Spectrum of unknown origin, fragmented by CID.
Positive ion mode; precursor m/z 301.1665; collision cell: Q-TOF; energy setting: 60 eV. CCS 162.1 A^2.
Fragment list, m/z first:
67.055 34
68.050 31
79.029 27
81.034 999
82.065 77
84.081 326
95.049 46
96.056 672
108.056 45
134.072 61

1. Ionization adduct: [M+H]+
2. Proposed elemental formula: C16H20N4O2
3. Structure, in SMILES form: O=C(CCc1ccco1)N1CCC(Nc2cccnn2)CC1
